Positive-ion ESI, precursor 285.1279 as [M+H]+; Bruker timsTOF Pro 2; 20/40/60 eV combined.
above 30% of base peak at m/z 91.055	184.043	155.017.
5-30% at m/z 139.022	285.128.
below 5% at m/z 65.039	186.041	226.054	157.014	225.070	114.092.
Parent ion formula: C13H21N2O3S+
State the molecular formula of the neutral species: C13H20N2O3S
double_bond_equivalents: 5
Annotated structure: Cc1ccc(S(=O)(=O)NCCC(=O)NC(C)C)cc1
